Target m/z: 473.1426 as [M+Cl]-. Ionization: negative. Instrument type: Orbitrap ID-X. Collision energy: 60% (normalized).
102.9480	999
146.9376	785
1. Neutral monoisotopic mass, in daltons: 438.1737
2. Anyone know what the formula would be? C20H27FN4O4S
